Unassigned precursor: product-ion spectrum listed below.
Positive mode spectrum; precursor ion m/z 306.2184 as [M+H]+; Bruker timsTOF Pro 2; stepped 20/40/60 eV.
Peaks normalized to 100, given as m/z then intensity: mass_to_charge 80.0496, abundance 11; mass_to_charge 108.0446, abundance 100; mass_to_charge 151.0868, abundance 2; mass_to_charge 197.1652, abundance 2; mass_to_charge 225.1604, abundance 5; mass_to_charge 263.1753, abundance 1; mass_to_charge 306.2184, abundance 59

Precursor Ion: C17H28N3O2+
Fragments: 225.1604 C12H21N2O2+, 108.0446 C6H6NO+, 80.0496 C5H6N+
Formula: C17H27N3O2
Rdbe: 6
Smiles: Cn1cccc1C(=O)N1CCN(CC2CC(C)(C)CO2)CC1
Name: 1-[(4,4-dimethyloxolan-2-yl)methyl]-4-(1-methyl-1H-pyrrole-2-carbonyl)piperazine
